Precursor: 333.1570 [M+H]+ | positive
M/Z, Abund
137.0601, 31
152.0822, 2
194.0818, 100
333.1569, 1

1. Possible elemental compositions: C10H26Cl2N6O2 (+0.9 ppm), C11H23F3N4O2S (+1.0 ppm), C16H20N4O4 (+3.8 ppm), C16H21ClN6 (-5.7 ppm); 50 CHNOPSFCl formulas within 10 ppm
2. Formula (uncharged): C16H20N4O4
3. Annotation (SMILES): COc1cc(CNC(=O)Cn2cc(C)cn2)ccc1OCC(N)=O
4. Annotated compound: 2-(2-methoxy-4-{[2-(4-methyl-1H-pyrazol-1-yl)acetamido]methyl}phenoxy)acetamide
5. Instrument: Bruker timsTOF Pro 2
6. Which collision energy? 20 eV
7. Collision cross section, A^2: 174.5
